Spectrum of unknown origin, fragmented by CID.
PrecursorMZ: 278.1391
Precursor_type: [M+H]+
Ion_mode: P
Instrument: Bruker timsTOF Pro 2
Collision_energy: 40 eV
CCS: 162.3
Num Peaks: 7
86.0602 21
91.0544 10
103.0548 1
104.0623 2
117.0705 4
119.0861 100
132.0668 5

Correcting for [M+H]+, the parent compound comes out at 278.1391 - 1.0073 = 277.1318 Da.
The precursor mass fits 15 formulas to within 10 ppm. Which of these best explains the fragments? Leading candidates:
C15H19NO4 +1.5 ppm, 100%
C16H15N5 -3.3 ppm, 97%
C8H16FN7O3 +7.1 ppm, 99%
C13H16FN5O -7.5 ppm, 100%
Coverage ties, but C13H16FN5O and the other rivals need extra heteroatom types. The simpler C15H19NO4 is right (+1.5 ppm; RDBE 7).
Assign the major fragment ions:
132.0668 C5H10NO3+, loss of C10H10O
119.0861 C9H11+, loss of C6H9NO4
117.0705 C9H9+, loss of C6H11NO4
91.0544 C7H7+, loss of C8H13NO4; benzyl/tropylium
86.0602 C4H8NO+, loss of C11H12O3
Fragment-to-structure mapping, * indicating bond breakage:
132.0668 *N1CCOC(C(=O)O)C1
119.0861 *Cc1cc(C)ccc1C
117.0705 *Cc1cc(C)ccc1C
86.0602 *C1CN(*)CCO1
So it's c1c(C)ccc(C)c1CC(=O)N1CCOC(C(=O)O)C1, which fits C15H19NO4.
